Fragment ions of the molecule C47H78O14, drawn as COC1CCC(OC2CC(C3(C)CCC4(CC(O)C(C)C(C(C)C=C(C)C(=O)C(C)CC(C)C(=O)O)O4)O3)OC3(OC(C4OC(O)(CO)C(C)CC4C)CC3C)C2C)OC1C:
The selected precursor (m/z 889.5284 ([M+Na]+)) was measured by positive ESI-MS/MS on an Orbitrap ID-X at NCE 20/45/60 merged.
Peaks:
m/z (Th), Abundance (%), ion
234.1230, 53, C12H19NaO3+
263.1252, 100, C13H20NaO4+
275.1636, 64, C17H23O3+
293.1732, 67, C15H26NaO4+
321.1676, 60, C16H26NaO5+
429.2264, 40, 
447.2364, 61, C23H36NaO7+
473.2477, 37, 
491.2615, 43, 
